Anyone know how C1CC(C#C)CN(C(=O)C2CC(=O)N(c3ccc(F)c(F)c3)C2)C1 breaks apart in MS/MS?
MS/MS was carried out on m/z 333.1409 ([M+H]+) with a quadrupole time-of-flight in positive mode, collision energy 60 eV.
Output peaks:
142.047	999	C7H6F2N+
114.028	460	C6H4F2+
113.020	131	C6H3F2+
95.029	121	C6H4F+
110.097	66	C7H12N+
140.031	57	C7H4F2N+
132.081	53
91.055	53	C7H7+
122.041	45
117.057	43	C8H7N+
118.064	41	C8H8N+
77.039	40	C6H5+
146.096	38	C10H12N+
79.055	26	C6H7+
136.076	25
153.039	25	C8H5F2N+
CCS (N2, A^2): 176.9
